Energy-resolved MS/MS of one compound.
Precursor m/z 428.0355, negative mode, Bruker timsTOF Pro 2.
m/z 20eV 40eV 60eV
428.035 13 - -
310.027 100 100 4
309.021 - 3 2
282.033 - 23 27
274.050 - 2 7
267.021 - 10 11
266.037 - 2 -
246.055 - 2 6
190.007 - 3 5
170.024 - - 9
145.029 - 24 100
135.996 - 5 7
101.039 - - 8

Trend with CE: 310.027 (C17H9ClNO3-) dominant early, 145.029 (C9H5O2-) dominant late.
ADDUCT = [M-H]-
FRAGMENTS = 310.027 C17H9ClNO3-, 282.033 C16H9ClNO2-, 267.021 C16H8ClO2-, 145.029 C9H5O2-
FORMULA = C21H16ClNO5S
SMILES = O=C1c2oc3ccccc3c(=O)c2C(c2ccc(Cl)cc2)N1C1CCS(=O)(=O)C1
